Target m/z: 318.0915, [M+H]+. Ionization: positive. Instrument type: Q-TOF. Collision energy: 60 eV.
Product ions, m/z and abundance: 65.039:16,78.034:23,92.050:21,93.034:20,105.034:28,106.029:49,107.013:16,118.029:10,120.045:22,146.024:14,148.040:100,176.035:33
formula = C15H15N3O3S
smiles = O=C(Nc1nc(CC)c(C)s1)c1cccc2c1OCC(=O)N2
